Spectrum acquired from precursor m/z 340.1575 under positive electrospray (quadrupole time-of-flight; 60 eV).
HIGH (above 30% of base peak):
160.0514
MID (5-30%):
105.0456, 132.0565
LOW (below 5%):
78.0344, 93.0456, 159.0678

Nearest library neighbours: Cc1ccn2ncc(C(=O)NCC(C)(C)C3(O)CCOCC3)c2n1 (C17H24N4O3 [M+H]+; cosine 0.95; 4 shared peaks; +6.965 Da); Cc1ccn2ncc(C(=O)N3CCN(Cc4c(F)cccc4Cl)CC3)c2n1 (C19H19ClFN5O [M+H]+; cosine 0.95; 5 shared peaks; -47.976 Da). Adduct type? [M+H]+. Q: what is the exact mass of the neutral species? 339.1495. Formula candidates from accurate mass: C12H23ClF5N3 (+0.5 ppm), C18H18FN5O (+2.0 ppm), C14H23F2NO6 (+2.6 ppm), C15H22FN5OS (-7.9 ppm), C20H21NO4 (+9.3 ppm); 43 CHNOPSFCl formulas within 10 ppm. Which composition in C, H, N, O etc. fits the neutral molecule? C18H18FN5O. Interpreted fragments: 160.0514 C8H6N3O+. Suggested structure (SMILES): Cc1ccn2ncc(C(=O)N3CCNCC3c3cccc(F)c3)c2n1. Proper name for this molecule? 2-(3-fluorophenyl)-1-{5-methylpyrazolo[1,5-a]pyrimidine-3-carbonyl}piperazine.
